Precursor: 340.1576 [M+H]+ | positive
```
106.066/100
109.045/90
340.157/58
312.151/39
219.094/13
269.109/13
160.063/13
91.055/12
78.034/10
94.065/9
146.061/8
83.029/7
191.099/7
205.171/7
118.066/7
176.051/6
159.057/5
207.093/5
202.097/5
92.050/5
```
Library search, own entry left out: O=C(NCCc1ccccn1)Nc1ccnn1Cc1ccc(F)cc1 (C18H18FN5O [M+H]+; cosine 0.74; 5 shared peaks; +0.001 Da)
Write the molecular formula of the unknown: C18H18FN5O
Substructures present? amide, benzene ring, pyridine, aryl fluoride
Output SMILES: CN(CCc1ccccn1)C(=O)c1cn(Cc2cccc(F)c2)nn1
Compound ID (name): 1-[(3-fluorophenyl)methyl]-N-methyl-N-[2-(pyridin-2-yl)ethyl]-1H-1,2,3-triazole-4-carboxamide
Which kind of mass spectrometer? Bruker timsTOF Pro 2
Which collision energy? stepped 20/40/60 eV
CCS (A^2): 184.4
